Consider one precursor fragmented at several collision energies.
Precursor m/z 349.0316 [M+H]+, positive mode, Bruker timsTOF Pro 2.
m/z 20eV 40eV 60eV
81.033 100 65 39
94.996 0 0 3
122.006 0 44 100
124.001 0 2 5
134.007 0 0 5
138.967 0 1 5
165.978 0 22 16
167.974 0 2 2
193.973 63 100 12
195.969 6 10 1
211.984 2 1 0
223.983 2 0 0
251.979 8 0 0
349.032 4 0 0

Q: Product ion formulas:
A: 193.973 C8H4NOS2+, 165.978 C7H4NS2+, 81.033 C5H5O+
Q: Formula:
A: C15H12N2O4S2
Q: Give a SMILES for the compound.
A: s1cccc1-c1nc(C(=O)OCC(=O)NCc2ccco2)cs1
